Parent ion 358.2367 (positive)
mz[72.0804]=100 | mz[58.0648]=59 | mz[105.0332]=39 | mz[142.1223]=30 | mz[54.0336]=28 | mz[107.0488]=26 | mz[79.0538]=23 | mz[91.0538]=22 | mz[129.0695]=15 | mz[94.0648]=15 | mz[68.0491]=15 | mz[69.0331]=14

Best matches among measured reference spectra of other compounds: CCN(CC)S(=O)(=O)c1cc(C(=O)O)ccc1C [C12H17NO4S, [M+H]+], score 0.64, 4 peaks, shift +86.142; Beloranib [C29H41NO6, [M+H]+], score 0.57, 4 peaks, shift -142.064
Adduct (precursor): [M+H]+
Candidate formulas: C20H33F2NS (-2.1 ppm), C22H31NO3 (-2.7 ppm), C18H27N7O (+4.8 ppm); 12 CHNOPSFCl formulas within 5 ppm
Molecular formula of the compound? C22H31NO3
Q: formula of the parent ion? C22H32NO3+
Ring/double-bond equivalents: 8
Is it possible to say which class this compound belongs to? Benzene and substituted derivatives
Canonical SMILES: CCN(CC)CC#CCOC(=O)C(O)(c1ccccc1)C1CCCCC1
Name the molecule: oxybutynin
Instrument: Orbitrap ID-X
Energy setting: 60% (normalized)
